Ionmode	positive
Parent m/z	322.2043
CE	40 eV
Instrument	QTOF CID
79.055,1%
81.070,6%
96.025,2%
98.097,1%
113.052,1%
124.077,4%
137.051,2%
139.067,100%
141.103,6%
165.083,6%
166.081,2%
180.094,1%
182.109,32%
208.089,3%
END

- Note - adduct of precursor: [M+H]+
- How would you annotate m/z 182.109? C9H13FN3+
- Anyone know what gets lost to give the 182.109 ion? C7H12N2O
- What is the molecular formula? C16H24FN5O
- Double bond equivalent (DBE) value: 7
- Suggested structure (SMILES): NCC1CCC(NC(=O)N2CCN(c3ccc(F)cn3)CC2)C1
